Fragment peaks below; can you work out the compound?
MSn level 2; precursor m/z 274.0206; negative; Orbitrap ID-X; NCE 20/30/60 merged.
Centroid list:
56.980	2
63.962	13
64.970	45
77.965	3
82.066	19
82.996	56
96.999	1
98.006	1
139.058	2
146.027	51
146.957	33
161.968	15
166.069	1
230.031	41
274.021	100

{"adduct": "[M-H]-", "neutral_mass": "275.0286", "precursor_ion": "C10H12NO4S2-", "fragments": "230.031 C9H12NO2S2-, 146.957 C4H3O2S2-, 146.027 C5H8NO2S-, 82.996 C4H3S-, 64.970 HO2S-", "neutral_losses": "CO2 (carbon dioxide) to 230.031", "formula": "C10H13NO4S2", "rdbe": "5", "groups": "carboxylic acid; sulfonamide; piperidine; thiophene", "smiles": "O=C(O)C1CCN(S(=O)(=O)c2ccsc2)CC1"}
